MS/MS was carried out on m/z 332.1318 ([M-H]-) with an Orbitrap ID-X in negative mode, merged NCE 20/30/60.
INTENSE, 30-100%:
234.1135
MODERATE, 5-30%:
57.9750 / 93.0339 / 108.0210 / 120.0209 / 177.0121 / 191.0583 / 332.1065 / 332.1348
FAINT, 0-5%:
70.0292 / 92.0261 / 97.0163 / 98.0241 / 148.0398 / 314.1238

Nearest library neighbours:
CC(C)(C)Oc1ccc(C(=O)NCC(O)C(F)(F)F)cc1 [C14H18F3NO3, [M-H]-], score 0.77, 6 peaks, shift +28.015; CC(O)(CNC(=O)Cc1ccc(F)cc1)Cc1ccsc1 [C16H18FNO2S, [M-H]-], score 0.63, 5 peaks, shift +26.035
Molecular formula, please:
C18H23NO3S
Formula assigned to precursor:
C18H22NO3S-
Which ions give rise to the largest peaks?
234.1135 C13H16NO3-; 191.0583 C10H9NO3-; 148.0398 C8H6NO2-; 120.0209 C7H4O2-; 93.0339 C6H5O-; 92.0261 C6H4O-; 70.0292 C3H4NO-
What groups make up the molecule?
amide, alcohol, benzene ring, thiophene
Identify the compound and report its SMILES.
CC(C)Oc1ccc(C(=O)NCC(C)(O)Cc2ccsc2)cc1
